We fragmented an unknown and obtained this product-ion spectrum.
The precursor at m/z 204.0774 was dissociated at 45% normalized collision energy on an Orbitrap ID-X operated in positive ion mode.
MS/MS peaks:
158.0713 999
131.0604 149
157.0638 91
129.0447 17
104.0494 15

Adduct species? [M+H]+. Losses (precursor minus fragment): CH2O2 (formic acid (or H2O + CO)) to 158.0713. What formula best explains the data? C10H9N3O2. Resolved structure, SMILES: O=C(O)CNc1ncnc2ccccc12.
